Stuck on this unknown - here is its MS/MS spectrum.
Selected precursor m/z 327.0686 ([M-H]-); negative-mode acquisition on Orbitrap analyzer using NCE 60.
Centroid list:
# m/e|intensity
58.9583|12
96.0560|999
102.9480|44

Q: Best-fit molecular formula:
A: C13H17ClN4O2S
Q: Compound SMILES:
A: O=S(=O)(NCC(C)n1nc(C)nc1C)c1ccc(Cl)cc1
